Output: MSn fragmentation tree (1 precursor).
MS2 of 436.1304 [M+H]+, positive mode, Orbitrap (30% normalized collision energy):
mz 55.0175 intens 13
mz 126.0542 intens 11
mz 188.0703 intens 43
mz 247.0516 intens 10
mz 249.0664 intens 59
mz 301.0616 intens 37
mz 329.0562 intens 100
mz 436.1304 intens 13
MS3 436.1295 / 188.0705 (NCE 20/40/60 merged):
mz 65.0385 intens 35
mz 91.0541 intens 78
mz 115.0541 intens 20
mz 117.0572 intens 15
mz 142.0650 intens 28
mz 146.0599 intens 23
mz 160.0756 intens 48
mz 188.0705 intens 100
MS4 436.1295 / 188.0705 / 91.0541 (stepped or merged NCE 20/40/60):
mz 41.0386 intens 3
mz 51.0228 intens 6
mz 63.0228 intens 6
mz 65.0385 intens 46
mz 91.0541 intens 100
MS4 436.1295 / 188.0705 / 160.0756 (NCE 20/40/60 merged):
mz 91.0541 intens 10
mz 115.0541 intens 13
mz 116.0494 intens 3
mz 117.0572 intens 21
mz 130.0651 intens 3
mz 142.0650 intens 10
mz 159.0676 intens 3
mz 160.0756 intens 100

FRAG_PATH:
C21H21F3N3O2S+, minus C10H11F3N2S gives C11H10NO2+, minus C4H3NO2 gives C7H7+
C21H21F3N3O2S+, minus C10H11F3N2S gives C11H10NO2+, minus CO gives C10H10NO+
What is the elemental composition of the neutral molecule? C21H20F3N3O2S
2D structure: c1cc(N=C2SC(CC(=O)Nc3cccc(C)c3)C(=O)N2CC)cc(C(F)(F)F)c1
